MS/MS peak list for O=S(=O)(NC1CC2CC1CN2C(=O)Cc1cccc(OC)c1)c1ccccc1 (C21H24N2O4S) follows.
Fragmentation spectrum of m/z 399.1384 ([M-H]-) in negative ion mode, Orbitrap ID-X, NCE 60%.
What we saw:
dominant: 251.0849
intermediate: 63.9618 / 92.0499 / 141.0008 / 156.0116 / 158.0966
minor: 64.9696 / 222.0584
